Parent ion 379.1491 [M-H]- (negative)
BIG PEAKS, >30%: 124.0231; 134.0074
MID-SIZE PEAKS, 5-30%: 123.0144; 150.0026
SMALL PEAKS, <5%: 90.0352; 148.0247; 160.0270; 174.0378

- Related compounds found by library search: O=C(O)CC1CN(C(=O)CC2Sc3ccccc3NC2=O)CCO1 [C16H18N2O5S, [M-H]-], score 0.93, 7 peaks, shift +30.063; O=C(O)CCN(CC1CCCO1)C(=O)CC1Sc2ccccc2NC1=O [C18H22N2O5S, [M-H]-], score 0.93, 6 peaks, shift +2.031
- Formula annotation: C22H24N2O2S
- Fragmentation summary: 134.0074 C7H4NS-; 124.0231 C6H6NS-; 123.0144 C6H5NS-
- Which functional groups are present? amide, lactam, thioether, benzene ring
- Tentative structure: Cc1ccc(CN(C(=O)CC2Sc3ccccc3NC2=O)C2CC2)cc1C
- Which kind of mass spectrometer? Bruker timsTOF Pro 2
- Collision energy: 60 eV
- Collision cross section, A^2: 190.4
